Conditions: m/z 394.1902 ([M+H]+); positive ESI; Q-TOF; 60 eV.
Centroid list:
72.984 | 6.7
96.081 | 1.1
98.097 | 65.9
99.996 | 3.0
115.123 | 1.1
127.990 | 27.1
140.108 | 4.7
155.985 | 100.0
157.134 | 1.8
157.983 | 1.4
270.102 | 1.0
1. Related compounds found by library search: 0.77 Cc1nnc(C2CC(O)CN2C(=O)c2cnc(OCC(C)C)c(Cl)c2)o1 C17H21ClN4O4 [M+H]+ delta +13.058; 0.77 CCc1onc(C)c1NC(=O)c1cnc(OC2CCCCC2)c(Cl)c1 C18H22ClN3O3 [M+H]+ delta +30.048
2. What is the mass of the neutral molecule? 393.1819
3. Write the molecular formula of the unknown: C20H28ClN3O3
4. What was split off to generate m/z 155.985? C14H26N2O
5. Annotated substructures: amide; pyridine; piperidine; aryl chloride
6. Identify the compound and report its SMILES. N(CC1CCN(C(C)=O)CC1)C(=O)c1cnc(OC2CCCCC2)c(Cl)c1
